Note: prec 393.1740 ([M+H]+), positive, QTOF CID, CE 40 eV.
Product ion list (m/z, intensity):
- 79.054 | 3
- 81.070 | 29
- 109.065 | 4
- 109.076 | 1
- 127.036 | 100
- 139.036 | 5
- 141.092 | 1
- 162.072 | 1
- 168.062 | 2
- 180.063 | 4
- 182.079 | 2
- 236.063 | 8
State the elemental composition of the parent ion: C19H23F2N4O3+
Fragment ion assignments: 236.063 C11H8F2N3O+; 127.036 C7H5F2+; 109.065 C7H9O+; 81.070 C6H9+; 79.054 C6H7+
Fragment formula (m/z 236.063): C11H8F2N3O+
Neutral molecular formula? C19H22F2N4O3
What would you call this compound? methyl (1r,4r)-4-{1-[(2,4-difluorophenyl)methyl]-5-methyl-1H-1,2,3-triazole-4-amido}cyclohexane-1-carboxylate
Any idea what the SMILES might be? COC(=O)C1CCC(NC(=O)c2nnn(Cc3ccc(F)cc3F)c2C)CC1
